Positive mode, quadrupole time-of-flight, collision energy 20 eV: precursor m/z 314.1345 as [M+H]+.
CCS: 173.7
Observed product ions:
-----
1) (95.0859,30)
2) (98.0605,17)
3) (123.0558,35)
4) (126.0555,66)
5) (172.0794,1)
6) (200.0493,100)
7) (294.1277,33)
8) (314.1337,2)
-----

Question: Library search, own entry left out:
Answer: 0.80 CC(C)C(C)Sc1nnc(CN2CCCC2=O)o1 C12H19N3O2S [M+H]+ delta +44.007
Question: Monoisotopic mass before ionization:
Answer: 313.1260
Question: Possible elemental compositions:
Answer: C22H16FN (+1.7 ppm), C11H19ClF3N5 (-2.8 ppm), C14H20FN3O2S (+3.8 ppm), C13H22ClF2NO3 (+5.1 ppm); 36 CHNOPSFCl formulas within 10 ppm
Question: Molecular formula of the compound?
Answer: C14H20FN3O2S
Question: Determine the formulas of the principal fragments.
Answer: 294.1277 C14H20N3O2S+; 200.0493 C7H10N3O2S+; 123.0558 C6H7N2O+; 98.0605 C5H8NO+; 95.0859 C7H11+
Question: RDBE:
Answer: 6
Question: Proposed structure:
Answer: C1CCCC(F)(CSc2nnc(CN3CCCC3=O)o2)C1
